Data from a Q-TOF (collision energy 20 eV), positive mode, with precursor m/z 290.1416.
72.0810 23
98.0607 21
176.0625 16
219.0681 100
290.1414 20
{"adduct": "[M+H]+", "candidate_formulas": "C14H16FN5O (+1.5 ppm), C10H21F2NO6 (+2.2 ppm), C14H24FNS2 (+3.1 ppm); 21 CHNOPSFCl formulas within 10 ppm", "formula": "C14H16FN5O", "fragments": "219.0681 C10H8FN4O+, 176.0625 C9H7FN3+, 98.0607 C5H8NO+, 72.0810 C4H10N+", "groups": "urea, benzene ring, pyrrolidine, aryl fluoride", "smiles": "O=C(NCc1nc(-c2ccc(F)cc2)n[nH]1)N1CCCC1", "name": "N-{[3-(4-fluorophenyl)-1H-1,2,4-triazol-5-yl]methyl}pyrrolidine-1-carboxamide"}
